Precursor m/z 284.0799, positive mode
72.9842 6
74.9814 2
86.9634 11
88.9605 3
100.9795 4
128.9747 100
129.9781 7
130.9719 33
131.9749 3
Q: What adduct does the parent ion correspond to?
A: [M+H]+
Q: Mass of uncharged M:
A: 283.0724
Q: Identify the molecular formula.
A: C12H14ClN3O3
Q: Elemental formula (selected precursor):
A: C12H15ClN3O3+
Q: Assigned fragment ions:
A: 128.9747 C5H2ClO2+, 100.9795 C4H2ClO+, 72.9842 C3H2Cl+
Q: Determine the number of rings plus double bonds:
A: 7
Q: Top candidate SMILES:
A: CN1C(=O)NC2CN(C(=O)c3ccoc3Cl)CCC21
Q: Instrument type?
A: Bruker timsTOF Pro 2
Q: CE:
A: 40 eV
Q: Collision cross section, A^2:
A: 155.8
